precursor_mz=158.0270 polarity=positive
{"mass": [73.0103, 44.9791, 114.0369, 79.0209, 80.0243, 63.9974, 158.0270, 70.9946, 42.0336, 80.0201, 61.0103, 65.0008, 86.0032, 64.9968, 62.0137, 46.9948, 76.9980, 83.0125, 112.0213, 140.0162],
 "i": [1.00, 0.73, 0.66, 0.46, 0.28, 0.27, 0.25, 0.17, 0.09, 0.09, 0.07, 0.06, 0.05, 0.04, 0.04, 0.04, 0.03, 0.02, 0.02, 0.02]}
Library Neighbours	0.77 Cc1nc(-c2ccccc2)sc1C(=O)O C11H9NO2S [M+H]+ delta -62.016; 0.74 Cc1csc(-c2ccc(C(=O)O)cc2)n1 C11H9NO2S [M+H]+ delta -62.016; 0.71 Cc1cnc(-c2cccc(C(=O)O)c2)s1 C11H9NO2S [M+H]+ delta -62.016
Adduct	[M+H]+
Formula	C6H7NO2S
Fragments	114.0369 C5H8NS+
Smiles	Cc1nc(C)c(C(=O)O)s1
Name	2,4-Dimethylthiazole-5-carboxylic acid
Instrument	Orbitrap ID-X
Collision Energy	NCE 45
